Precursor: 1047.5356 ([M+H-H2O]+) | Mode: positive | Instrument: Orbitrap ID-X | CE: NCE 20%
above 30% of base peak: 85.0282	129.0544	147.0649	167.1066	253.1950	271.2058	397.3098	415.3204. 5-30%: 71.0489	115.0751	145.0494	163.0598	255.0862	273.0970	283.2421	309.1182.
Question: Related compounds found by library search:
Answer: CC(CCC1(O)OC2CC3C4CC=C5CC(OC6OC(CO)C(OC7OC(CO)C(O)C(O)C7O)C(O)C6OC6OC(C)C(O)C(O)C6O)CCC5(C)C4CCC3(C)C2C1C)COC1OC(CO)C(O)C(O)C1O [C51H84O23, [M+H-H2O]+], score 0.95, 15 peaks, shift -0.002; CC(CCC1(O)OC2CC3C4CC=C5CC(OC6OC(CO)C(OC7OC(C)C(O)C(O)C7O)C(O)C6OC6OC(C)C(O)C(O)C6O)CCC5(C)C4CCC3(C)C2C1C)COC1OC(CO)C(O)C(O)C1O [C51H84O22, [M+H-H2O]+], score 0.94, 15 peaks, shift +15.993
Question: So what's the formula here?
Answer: C51H84O23
Question: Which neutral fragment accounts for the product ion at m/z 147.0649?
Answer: C45H72O18
Question: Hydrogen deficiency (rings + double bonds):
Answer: 10
Question: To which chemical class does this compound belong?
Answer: Steroids and steroid derivatives
Question: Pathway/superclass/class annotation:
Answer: Terpenoids; Steroids
Question: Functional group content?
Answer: alcohol; glycoside; steroid-type tetracycle
Question: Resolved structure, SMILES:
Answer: CC(CCC1(O)OC2CC3C4CC=C5CC(OC6OC(CO)C(O)C(OC7OC(CO)C(O)C(O)C7O)C6OC6OC(C)C(O)C(O)C6O)CCC5(C)C4CCC3(C)C2C1C)COC1OC(CO)C(O)C(O)C1O
Question: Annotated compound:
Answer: Protogracillin
Question: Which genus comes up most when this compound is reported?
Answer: Dioscorea
